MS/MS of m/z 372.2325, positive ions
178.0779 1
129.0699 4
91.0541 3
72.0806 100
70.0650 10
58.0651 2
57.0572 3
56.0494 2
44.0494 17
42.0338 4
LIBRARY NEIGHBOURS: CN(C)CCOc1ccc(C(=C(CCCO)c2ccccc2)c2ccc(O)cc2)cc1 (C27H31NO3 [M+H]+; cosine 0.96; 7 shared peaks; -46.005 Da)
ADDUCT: [M+H]+
CANDIDATE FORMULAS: C26H29NO (+0.8 ppm), C23H30FNO2 (-2.2 ppm), C18H33N3O3S (+2.6 ppm), C21H29F4N (+4.3 ppm), C18H33F4NS (-4.7 ppm); 21 CHNOPSFCl formulas within 5 ppm
FORMULA: C26H29NO
PRECURSOR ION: C26H30NO+
FRAGMENTS: 129.0699 C10H9+; 72.0806 C4H10N+; 70.0650 C4H8N+; 57.0572 C3H7N+; 44.0494 C2H6N+; 42.0338 C2H4N+
CLASS: Phenylpropanoids and polyketides / Stilbenes
SMILES: C(COc1ccc(C(=C(CC)c2ccccc2)c2ccccc2)cc1)N(C)C
NAME: tamoxifen
INSTRUMENT: Orbitrap ID-X
COLLISION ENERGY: 60% (normalized)
